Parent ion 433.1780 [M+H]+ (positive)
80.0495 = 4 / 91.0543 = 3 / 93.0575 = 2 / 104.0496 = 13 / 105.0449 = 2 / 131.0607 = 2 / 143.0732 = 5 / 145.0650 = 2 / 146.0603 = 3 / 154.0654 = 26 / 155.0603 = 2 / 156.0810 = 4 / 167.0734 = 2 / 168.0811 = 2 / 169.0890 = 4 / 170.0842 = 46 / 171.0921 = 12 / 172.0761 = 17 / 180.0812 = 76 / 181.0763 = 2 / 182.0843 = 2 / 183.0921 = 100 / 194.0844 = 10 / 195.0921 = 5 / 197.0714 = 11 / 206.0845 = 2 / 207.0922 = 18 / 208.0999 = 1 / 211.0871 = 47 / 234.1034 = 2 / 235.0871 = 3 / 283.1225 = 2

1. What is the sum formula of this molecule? C26H20N6O
2. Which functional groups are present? amide, benzene ring, pyridine
3. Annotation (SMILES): c1ccc(-c2ccc(NC(=O)Cn3nnc(-c4ccncc4)c3-c3ccccc3)nc2)cc1
4. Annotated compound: IWP-O1
5. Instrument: Orbitrap ID-X
6. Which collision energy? 60% (normalized)
